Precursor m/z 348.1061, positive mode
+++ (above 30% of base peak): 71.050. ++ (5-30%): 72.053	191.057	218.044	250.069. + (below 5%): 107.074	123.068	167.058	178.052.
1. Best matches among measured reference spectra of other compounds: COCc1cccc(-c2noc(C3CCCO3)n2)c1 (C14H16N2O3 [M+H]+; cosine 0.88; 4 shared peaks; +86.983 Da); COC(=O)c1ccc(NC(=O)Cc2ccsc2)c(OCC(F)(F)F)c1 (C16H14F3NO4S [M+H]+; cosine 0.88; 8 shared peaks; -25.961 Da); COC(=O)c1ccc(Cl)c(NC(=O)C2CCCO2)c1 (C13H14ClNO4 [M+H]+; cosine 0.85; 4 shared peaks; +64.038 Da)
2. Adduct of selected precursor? [M+H]+
3. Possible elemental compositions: C16H20F3NS2 (-0.3 ppm), C10H20ClF2N5O2S (-1.7 ppm), C12H19FN5O2PS (+2.1 ppm), C15H16F3NO5 (+2.2 ppm); 84 CHNOPSFCl formulas within 10 ppm
4. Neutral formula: C15H16F3NO5
5. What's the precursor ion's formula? C15H17F3NO5+
6. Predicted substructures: ester; amide; methoxy; benzene ring; trifluoromethyl
7. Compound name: methyl 4-(oxolane-2-amido)-3-(2,2,2-trifluoroethoxy)benzoate
8. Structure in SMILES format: c1(NC(=O)C2CCCO2)ccc(C(=O)OC)cc1OCC(F)(F)F
9. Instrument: Bruker timsTOF Pro 2
10. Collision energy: 40 eV
11. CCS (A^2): 174.2
